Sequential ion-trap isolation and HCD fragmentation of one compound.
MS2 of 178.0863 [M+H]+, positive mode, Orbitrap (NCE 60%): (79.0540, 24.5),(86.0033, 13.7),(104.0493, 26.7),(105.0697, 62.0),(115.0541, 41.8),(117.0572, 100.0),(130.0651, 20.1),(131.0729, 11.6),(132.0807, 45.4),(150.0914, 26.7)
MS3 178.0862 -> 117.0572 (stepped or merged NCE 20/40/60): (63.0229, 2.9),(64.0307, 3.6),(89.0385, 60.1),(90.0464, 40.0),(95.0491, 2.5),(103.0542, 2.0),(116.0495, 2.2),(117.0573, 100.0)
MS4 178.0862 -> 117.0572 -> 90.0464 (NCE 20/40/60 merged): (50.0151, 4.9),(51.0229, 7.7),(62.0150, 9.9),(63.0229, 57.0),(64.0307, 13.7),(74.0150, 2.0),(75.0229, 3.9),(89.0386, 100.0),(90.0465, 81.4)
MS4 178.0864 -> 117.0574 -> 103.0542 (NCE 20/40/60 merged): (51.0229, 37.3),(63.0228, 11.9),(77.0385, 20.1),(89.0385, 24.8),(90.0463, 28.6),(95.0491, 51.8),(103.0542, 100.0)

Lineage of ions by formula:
C10H12NO2+ -(C2H5O2)-> C8H7N+ -(CHN)-> C7H6+
C10H12NO2+ -(C2H5O2)-> C8H7N+ -(N)-> C8H7+
Q: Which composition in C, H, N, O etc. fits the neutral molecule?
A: C10H11NO2
Q: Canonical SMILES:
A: C(=O)(O)c1ccc2c(n1)CCCC2
